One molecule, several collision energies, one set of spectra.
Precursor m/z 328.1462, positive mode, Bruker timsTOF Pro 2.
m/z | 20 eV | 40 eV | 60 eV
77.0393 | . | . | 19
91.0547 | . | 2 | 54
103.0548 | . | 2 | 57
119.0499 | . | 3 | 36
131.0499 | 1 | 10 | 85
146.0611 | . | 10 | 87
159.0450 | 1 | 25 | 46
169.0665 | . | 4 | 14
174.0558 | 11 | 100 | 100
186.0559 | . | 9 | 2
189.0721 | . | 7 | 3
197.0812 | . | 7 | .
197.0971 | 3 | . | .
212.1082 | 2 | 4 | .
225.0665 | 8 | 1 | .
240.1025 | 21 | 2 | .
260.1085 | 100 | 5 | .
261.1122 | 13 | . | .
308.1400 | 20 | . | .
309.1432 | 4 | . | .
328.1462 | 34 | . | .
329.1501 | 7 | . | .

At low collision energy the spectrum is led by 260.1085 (C15H15FNO2+); at high energy, 174.0558 (C10H8NO2+) takes over.
Ion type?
[M+H]+
Which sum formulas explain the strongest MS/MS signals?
308.1400 C18H18N3O2+, 260.1085 C15H15FNO2+, 240.1025 C15H14NO2+, 174.0558 C10H8NO2+, 159.0450 C10H7O2+, 103.0548 C8H7+, 91.0547 C7H7+
Composition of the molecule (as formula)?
C18H18FN3O2
What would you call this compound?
N-{[1-(fluoromethyl)cyclopropyl]methyl}-3-[(1H-pyrazol-1-yl)methyl]-1-benzofuran-2-carboxamide
Report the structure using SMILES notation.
O=C(NCC1(CF)CC1)c1oc2ccccc2c1Cn1cccn1
